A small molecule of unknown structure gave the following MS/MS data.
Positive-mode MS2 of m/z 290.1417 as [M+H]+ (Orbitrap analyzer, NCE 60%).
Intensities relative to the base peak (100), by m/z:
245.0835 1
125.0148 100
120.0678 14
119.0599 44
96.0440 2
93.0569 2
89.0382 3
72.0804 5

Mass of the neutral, [M+H]+ basis: 290.1417 - 1.0073 = 289.1344 Da
9 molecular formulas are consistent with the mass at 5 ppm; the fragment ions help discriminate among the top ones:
C16H20ClN3 -0.5 ppm, 99%
C14H16FN5O +1.9 ppm, 100%
C11H17F2N5O2 -2.1 ppm, 100%
Rather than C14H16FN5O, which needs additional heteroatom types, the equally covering C16H20ClN3 is selected (-0.5 ppm, RDBE 8).
With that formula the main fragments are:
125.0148 C7H6Cl+, loss of C9H15N3; chlorobenzyl
120.0678 C7H8N2+, loss of C9H13ClN
119.0599 C7H7N2+, loss of C9H14ClN
72.0804 C4H10N+, loss of C12H11ClN2
Proposed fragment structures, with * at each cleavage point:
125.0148 *Cc1ccc(Cl)cc1
72.0804 *CCN(C)C
Confirmed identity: Chloropyramine, C16H20ClN3, CN(C)CCN(Cc1ccc(Cl)cc1)c1ccccn1
Compound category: Benzene and substituted derivatives / Benzylamines
